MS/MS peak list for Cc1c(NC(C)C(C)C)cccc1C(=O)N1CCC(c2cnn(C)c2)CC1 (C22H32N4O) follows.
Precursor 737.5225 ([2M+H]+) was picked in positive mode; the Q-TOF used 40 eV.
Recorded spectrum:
LARGE (>30%): 369.266
MEDIUM (5-30%): 299.187
SMALL (<5%): 204.140
CCS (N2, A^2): 292.8
